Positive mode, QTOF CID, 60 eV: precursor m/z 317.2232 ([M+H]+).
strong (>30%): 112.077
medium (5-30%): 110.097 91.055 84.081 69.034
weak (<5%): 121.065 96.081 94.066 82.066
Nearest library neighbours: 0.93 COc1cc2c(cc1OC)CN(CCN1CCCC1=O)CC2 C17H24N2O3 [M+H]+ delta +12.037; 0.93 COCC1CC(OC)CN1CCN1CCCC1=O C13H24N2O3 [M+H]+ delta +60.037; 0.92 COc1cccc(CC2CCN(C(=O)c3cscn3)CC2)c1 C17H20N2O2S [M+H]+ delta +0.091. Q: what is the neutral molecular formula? C19H28N2O2. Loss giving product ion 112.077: C13H19NO. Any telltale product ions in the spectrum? 91.055 = benzyl/tropylium, 84.081 = tetrahydropyridinium (piperidine type). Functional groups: lactam, methoxy, tertiary amine, benzene ring, piperidine. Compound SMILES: COc1ccccc1CC1CCN(CCN2CCCC2=O)CC1.
